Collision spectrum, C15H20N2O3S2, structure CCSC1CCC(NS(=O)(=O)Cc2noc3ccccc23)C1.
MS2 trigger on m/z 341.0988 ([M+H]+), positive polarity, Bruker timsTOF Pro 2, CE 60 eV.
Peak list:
|mass|norm. int.|annotation|
|-----|-----|-----|
|77.0389|1.000|C6H5+|
|67.0548|0.935|C5H7+|
|102.0346|0.401|C7H4N+|
|132.0455|0.341|C8H6NO+|
|104.0507|0.281|C7H6N+|
|75.0264|0.227|C3H7S+|
|105.0343|0.147||
|65.0390|0.141|C5H5+|
|82.0656|0.115|C5H8N+|
|78.0340|0.049||
|130.0412|0.036||
|74.0158|0.031||
|96.0822|0.031||
